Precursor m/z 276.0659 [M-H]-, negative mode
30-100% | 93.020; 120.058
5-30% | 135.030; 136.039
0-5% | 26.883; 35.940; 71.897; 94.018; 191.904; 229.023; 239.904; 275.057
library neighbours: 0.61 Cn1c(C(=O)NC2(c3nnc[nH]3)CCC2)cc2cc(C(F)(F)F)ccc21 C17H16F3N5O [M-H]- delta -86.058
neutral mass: 277.0730
formula: C12H12ClN5O
smiles: O=C(NC1(c2nnc[nH]2)CCC1)c1ccc(Cl)cn1
instrument: Bruker timsTOF Pro 2
collision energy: 40 eV
ccs: 172.8
